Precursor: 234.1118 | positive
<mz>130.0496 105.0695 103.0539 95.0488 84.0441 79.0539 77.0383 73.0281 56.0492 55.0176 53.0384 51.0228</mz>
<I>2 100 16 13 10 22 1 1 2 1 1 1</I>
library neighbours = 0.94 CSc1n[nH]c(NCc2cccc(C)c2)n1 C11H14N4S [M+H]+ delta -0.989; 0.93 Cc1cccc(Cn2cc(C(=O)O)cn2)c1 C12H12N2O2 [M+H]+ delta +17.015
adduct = [M+H]+
formula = C13H15NO3
name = 5-oxo-1-(1-phenylethyl)pyrrolidine-3-carboxylic acid
smiles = CC(c1ccccc1)N1CC(C(=O)O)CC1=O
instrument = Orbitrap ID-X
collision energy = 60% (normalized)
